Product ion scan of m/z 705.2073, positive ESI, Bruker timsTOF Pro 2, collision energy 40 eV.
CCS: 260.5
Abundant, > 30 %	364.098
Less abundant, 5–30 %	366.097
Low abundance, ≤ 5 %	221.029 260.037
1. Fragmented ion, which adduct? [2M+Na]+
2. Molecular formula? C19H19NO3S
3. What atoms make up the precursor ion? C38H38N2NaO6S2+
4. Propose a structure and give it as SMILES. COc1ccc(S(=O)(=O)NC(C)c2ccccc2)c2ccccc12
